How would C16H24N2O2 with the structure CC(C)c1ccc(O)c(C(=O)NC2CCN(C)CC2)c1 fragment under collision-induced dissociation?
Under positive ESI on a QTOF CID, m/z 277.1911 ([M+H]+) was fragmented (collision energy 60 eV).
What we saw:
[70.0652, 21][C4H8N+] [77.0384, 41][C6H5+] [79.0543, 33][C6H7+] [91.0544, 100][C7H7+] [93.0340, 9][C6H5O+] [98.0968, 69][C6H12N+] [105.0703, 21][C8H9+] [107.0496, 54] [115.0545, 40][C9H7+] [117.0703, 12][C9H9+] [119.0494, 9][C8H7O+] [120.0573, 45][C8H8O+] [163.0760, 72][C10H11O2+]
